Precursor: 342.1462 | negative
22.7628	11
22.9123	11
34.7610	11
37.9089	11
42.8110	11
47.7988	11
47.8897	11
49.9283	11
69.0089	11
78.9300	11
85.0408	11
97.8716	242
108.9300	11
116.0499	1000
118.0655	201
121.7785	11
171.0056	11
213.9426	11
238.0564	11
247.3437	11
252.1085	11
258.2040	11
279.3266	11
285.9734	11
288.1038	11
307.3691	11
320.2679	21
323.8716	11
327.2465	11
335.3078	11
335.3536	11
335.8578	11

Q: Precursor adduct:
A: [M-H]-
Q: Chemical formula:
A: C18H21N3O4
Q: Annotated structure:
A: CCCc1noc(CCCC(=O)N2CC(C(=O)O)c3ccccc32)n1
Q: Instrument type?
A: Bruker timsTOF Pro 2
Q: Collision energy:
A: 60 eV
Q: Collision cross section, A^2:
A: 258.1
